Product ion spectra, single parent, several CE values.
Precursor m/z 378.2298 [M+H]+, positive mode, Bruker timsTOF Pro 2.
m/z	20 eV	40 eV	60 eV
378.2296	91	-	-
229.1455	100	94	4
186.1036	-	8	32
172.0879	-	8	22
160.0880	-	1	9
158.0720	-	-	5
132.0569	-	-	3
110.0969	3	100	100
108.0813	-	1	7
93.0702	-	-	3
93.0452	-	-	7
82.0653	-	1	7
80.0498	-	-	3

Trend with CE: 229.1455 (C13H17N4+) dominant early, 110.0969 (C7H12N+) dominant late.
Assign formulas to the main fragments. 229.1455 C13H17N4+; 186.1036 C11H12N3+; 172.0879 C10H10N3+; 110.0969 C7H12N+. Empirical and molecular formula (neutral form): C22H27N5O. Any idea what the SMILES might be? Cc1ccc(NC(=O)C(C)N2CCC(c3nnc4ccccn34)CC2)c(C)c1.
